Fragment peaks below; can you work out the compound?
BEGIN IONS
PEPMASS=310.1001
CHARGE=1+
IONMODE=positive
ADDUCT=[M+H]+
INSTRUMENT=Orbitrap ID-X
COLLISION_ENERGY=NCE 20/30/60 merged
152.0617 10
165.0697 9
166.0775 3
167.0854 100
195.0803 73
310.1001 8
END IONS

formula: C17H15N3OS
smiles: Cn1cnnc1SCc1ccc(C(=O)c2ccccc2)cc1
